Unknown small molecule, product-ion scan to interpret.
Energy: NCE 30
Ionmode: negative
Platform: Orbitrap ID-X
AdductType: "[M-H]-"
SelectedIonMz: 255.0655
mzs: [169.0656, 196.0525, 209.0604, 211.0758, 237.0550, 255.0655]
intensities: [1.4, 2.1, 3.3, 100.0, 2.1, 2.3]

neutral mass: 256.0736
fragments: 211.0758 C14H11O2-, 209.0604 C14H9O2-
neutral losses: CO2 (carbon dioxide) to 211.0758, CH2O2 (formic acid (or H2O + CO)) to 209.0604
formula: C15H12O4
rdbe: 10
class: Organoheterocyclic compounds > Benzopyrans > 2-benzopyrans
np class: Shikimates and Phenylpropanoids; Coumarins; Isocoumarins
smiles: c1cc(O)c2c(c1)CC(c1ccc(O)cc1)OC2=O
name: Hydrangenol
